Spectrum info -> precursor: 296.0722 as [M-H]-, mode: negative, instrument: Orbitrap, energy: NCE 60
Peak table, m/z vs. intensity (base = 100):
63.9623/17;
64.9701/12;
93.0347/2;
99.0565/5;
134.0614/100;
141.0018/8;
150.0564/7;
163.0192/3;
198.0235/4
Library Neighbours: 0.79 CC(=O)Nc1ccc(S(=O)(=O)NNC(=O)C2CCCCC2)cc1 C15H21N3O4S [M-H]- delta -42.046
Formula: C12H15N3O4S
Fragments: 141.0018 C6H5O2S-, 134.0614 C8H8NO-, 99.0565 C4H7N2O-, 64.9701 HO2S-, 63.9623 O2S-
Smiles: CNC(=O)c1cccc(S(=O)(=O)N2CCNC(=O)C2)c1
